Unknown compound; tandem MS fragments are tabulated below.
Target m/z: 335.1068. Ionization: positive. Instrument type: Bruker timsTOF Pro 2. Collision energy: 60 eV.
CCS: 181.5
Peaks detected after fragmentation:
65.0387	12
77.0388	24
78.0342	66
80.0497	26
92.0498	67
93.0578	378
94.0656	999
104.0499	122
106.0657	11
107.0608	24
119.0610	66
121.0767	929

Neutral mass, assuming [M+H]+: 335.1068 - 1.0073 = 334.0995 Da.
formula_candidates=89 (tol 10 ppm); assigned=C16H18N2O4S; error=+2.4 ppm; rdbe=9
Fragment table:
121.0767 C7H9N2+, loss of C9H10O4S
119.0610 C7H7N2+, loss of C9H12O4S
104.0499 C7H6N+, loss of C9H13NO4S
94.0656 C6H8N+, loss of C10H11NO4S
93.0578 C6H7N+, loss of C10H12NO4S
92.0498 C6H6N+, loss of C10H13NO4S
78.0342 C5H4N+, loss of C11H15NO4S
Answer: C16H18N2O4S, c1cc(CNS(=O)(=O)c2ccc3c(c2)OCCCO3)c(C)cn1
